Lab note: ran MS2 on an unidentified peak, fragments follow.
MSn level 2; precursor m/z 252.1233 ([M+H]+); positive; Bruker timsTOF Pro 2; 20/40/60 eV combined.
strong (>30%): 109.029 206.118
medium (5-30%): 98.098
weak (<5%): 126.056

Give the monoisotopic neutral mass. 251.1158
Formula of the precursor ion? C13H18NO4+
Annotate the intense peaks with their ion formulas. 206.118 C12H16NO2+; 109.029 C6H5O2+; 98.098 C6H12N+
Ion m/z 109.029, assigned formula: C6H5O2+
Determine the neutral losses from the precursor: CH2O2 (formic acid (or H2O + CO)) to 206.118
What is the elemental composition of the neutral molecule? C13H17NO4
Unsaturation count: 6
What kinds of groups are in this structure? carboxylic acid, amide, furan
Predicted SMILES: Cc1ccc(C(=O)NC2(C(=O)O)CCCCC2)o1
